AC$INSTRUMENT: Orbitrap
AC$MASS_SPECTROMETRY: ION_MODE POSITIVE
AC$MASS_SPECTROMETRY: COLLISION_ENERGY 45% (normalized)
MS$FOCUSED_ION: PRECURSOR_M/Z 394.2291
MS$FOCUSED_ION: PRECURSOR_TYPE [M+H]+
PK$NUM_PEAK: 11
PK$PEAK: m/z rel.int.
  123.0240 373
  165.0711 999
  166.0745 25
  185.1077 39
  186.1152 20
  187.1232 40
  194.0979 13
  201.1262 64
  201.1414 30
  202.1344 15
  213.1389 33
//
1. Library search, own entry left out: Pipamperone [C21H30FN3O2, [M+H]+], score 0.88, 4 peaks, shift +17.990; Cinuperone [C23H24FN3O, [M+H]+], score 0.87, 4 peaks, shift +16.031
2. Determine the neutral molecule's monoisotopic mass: 393.2216
3. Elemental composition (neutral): C24H28FN3O
4. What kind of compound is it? Organooxygen compounds / Carbonyl compounds
5. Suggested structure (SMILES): CN1CCN2c3c(cccc31)C1CN(CCCC(=O)c3ccc(F)cc3)CCC12
6. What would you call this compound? lumateperone
